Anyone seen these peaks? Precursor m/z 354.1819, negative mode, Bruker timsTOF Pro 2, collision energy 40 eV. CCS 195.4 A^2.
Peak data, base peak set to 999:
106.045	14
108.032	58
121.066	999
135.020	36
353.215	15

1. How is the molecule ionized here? [M-H]-
2. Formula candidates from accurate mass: C20H25N3O3 (-1.2 ppm), C13H25N9OS (-3.1 ppm), C19H30ClNO3 (-6.3 ppm), C10H23F6N7 (-7.7 ppm); 43 CHNOPSFCl formulas within 10 ppm
3. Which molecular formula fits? C20H25N3O3
4. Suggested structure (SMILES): COc1ncccc1NC(=O)N1CCC(Oc2c(C)cccc2C)CC1
